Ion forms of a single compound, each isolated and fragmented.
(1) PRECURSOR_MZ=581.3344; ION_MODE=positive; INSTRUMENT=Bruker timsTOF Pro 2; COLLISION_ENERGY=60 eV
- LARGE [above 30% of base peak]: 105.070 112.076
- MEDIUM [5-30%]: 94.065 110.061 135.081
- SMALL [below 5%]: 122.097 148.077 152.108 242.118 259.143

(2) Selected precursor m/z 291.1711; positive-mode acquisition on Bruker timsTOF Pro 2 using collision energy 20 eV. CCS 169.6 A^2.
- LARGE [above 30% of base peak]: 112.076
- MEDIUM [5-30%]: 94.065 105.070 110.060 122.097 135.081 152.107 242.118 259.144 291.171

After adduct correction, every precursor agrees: 290.1636 from 581.3344 as [2M+H]+; 290.1638 from 291.1711 as [M+H]+.
Anyone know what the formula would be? C16H22N2O3. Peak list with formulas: from the [M+H]+ precursor, 259.144 C15H19N2O2+; 242.118 C15H16NO2+; 135.081 C9H11O+; 112.076 C6H10NO+; 105.070 C8H9+. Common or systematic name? rac-(3aR,5R,6aR)-N-{[3-(methoxymethyl)phenyl]methyl}-hexahydro-2H-furo[3,2-b]pyrrole-5-carboxamide. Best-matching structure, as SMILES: C12CC(C(=O)NCc3cccc(COC)c3)NC1CCO2.
